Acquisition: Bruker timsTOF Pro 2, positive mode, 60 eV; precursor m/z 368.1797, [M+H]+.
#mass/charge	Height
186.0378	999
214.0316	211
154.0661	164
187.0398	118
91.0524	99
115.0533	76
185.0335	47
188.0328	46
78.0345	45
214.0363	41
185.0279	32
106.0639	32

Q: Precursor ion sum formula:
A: C21H26N3OS+
Q: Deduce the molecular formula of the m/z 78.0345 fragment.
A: C5H4N+
Q: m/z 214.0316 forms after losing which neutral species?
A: C9H18N2
Q: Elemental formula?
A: C21H25N3OS
Q: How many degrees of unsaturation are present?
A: 11
Q: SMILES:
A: c1(Sc2ccccn2)ccc(C(=O)N2C3CCC2CN(CC)CC3)cc1
